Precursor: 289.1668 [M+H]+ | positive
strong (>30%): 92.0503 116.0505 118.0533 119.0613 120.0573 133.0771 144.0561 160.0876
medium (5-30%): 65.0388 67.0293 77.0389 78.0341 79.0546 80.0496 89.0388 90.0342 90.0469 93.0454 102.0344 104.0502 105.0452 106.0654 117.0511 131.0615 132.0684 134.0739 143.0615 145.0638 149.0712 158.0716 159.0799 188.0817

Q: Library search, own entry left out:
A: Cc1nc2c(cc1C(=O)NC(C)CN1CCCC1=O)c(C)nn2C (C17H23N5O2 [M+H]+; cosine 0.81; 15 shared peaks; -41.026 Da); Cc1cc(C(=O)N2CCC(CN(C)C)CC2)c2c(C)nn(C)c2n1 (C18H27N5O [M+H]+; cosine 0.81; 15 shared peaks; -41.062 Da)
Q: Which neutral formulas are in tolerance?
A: C13H25N2O3P (-2.6 ppm), C15H20N4O2 (+3.1 ppm), C12H24ClF3N2 (+5.2 ppm), C14H24O6 (+7.8 ppm), C12H24N4O2S (-8.6 ppm); 16 CHNOPSFCl formulas within 10 ppm
Q: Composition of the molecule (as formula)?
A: C15H20N4O2
Q: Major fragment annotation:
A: 160.0876 C9H10N3+; 144.0561 C8H6N3+; 92.0503 C6H6N+
Q: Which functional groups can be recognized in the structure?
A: amide; pyridine; morpholine; pyrazole
Q: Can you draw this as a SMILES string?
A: Cc1nc2c(cc1C(=O)N1CCOC(C)C1)c(C)nn2C
Q: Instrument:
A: Bruker timsTOF Pro 2
Q: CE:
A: 60 eV
Q: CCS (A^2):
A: 171.8
